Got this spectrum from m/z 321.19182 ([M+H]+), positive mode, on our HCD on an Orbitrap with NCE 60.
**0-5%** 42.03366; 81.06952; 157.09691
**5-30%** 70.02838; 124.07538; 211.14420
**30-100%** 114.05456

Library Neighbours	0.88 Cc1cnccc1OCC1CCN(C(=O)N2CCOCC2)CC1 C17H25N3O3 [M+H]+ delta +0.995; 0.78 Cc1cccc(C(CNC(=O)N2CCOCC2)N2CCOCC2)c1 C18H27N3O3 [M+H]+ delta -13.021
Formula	C16H24N4O3
Smiles	Cc1cnc(OCC2CCCN(C(=O)N3CCOCC3)C2)nc1
